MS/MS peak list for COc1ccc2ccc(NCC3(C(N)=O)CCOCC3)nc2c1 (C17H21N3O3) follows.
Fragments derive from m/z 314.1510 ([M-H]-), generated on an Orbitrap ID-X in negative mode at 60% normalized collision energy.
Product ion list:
41.998:100 98.061:23 108.046:14 110.061:17 126.056:19 128.072:22 158.049:4
